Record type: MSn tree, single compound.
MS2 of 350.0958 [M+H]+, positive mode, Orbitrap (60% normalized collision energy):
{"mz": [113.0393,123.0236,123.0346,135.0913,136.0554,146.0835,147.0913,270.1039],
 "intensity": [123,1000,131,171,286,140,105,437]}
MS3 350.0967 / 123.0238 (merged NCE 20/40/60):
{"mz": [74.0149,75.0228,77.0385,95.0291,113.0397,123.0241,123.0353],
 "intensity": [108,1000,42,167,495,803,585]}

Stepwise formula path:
C16H17FN3O3S+, minus C9H13N3O2S gives C7H4FO+
Formula: C16H16FN3O3S
Smiles: Cc1cc2c(cc1NC(=O)c1cccc(F)c1)N(C)S(=O)(=O)N2C
